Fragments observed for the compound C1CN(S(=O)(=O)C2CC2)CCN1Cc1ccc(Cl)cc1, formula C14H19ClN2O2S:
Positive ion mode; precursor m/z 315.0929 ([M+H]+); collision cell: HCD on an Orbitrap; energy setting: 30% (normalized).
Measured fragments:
#m/z	I(rel)	assignment
83.0599	6.8	C4H7N2+
84.0677	5.9	C4H8N2+
125.0148	100.0	C7H6Cl+
189.0690	3.1	C7H13N2O2S+
315.0929	11.3	C14H20ClN2O2S+
